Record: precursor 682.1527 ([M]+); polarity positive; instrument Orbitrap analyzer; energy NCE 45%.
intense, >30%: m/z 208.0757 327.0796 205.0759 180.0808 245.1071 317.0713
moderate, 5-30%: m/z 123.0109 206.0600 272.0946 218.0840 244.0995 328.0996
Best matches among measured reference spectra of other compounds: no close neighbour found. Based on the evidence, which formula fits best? C32H32N3O10S2+. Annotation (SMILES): Cc1ccc(S(=O)(=O)N(CCCC(=O)ON2C(=O)CCC2=O)C(=O)c2c3ccccc3[n+](CCCS(=O)(=O)O)c3ccccc23)cc1.
